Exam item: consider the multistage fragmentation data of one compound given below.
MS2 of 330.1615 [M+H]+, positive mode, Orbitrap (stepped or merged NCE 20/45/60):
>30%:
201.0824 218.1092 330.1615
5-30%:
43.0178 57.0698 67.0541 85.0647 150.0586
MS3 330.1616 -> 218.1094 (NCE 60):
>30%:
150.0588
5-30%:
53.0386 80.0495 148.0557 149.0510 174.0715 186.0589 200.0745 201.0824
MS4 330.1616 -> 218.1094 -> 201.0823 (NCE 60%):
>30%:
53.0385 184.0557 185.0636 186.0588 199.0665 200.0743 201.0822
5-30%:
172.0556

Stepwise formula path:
C18H21FN3O2+ -(C6H8O2)-> C12H13FN3+ -(H3N)-> C12H10FN2+
FORMULA: C18H20FN3O2
SMILES: O=C(Nc1nn(-c2ccc(F)cc2)c2c1CCC2)C1CCOCC1
